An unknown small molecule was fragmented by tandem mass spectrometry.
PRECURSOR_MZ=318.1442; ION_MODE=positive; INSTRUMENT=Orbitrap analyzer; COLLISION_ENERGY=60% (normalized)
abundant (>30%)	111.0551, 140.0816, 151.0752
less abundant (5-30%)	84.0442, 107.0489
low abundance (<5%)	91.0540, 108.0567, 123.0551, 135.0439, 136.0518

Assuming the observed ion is [M+H]+, M is 318.1442 - 1.0073 = 317.1369 Da.
Entry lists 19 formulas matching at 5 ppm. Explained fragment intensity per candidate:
C11H20ClN7O2 +0.7 ppm, 100%
C10H20N7O3P +1.3 ppm, 100%
C16H19N3O4 -2.0 ppm, 100%
C9H16FN9O3 +2.9 ppm, 100%
C9H19N9O2S -4.2 ppm, 100%
Parsimony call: C16H19N3O4 (-2.0 ppm, RDBE 9) beats C11H20ClN7O2, which covers the fragments equally but needs more heteroatom kinds.
Given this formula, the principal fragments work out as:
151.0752 C9H11O2+, loss of C7H9N3O2
140.0816 C6H10N3O+, loss of C10H10O3
111.0551 C5H7N2O+, loss of C11H13NO3
107.0489 C7H7O+, loss of C9H13N3O3; hydroxybenzyl
91.0540 C7H7+, loss of C9H13N3O4; benzyl/tropylium
Annotation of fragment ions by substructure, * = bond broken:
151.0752 *Cc1ccc(OC)c(OC)c1
140.0816 *NCc1nc(=O)cc(C)[nH]1
111.0551 *c1nc(=O)cc(C)[nH]1
The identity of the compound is COc1ccc(CC(=O)NCc2nc(=O)cc(C)[nH]2)cc1OC, formula C16H19N3O4.
A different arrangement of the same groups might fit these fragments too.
